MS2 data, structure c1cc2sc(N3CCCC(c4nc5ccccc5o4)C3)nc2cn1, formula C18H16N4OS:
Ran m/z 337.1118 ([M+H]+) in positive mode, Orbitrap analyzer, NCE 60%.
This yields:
136.0089 <6> C6H4N2S+, 137.0167 <20> C6H5N2S+, 146.0599 <7> C9H8NO+, 164.0276 <33> C7H6N3S+, 166.0434 <5> C7H8N3S+, 172.0757 <17> C11H10NO+, 178.0434 <5> C8H8N3S+, 186.0913 <29> C12H12NO+, 190.0433 <8> C9H8N3S+, 218.0748 <18> C11H12N3S+, 294.0694 <5> C16H12N3OS+, 337.1115 <100> C18H17N4OS+.
